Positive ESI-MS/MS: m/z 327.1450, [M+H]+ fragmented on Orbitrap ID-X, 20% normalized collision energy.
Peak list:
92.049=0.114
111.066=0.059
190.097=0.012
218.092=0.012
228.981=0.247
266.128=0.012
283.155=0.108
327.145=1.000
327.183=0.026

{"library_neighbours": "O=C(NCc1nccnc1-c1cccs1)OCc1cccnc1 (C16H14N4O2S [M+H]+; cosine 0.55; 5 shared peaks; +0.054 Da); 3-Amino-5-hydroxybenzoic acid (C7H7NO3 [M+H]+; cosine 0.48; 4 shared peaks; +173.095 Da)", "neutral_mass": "326.1379", "formula": "C17H18N4O3", "rdbe": "11", "smiles": "c1ncccc1COC(=O)NCc1ccnc(N2CCCC2=O)c1"}
